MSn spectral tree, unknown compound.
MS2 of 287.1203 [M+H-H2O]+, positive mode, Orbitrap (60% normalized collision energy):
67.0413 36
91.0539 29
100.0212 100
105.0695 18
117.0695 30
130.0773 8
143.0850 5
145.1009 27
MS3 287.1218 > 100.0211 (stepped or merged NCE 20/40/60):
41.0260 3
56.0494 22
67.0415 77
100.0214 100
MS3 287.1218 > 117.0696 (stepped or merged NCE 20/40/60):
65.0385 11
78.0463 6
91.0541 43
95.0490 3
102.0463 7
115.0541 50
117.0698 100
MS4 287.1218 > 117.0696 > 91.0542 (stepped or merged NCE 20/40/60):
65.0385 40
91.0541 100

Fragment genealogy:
C16H19N2OS+ -(C12H13NO)-> C4H6NS+
C16H19N2OS+ -(C7H10N2OS)-> C9H9+ -(C2H2)-> C7H7+
- Empirical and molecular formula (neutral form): C16H20N2O2S
- Give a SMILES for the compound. CC(O)(CCc1ccccc1)CNC(=O)Nc1cccs1
